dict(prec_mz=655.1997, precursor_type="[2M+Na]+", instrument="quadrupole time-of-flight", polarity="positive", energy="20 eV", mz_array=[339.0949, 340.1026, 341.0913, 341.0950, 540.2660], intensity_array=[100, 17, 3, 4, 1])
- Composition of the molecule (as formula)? C14H18F2N2O2S
